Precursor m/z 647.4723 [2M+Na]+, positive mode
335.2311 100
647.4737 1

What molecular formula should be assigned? C17H32N2O3
Formula, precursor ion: C34H64N4NaO6+
Fragmentation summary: 335.2311 C17H32N2NaO3+
Instrument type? Bruker timsTOF Pro 2
CE: 20 eV
CCS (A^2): 258.3
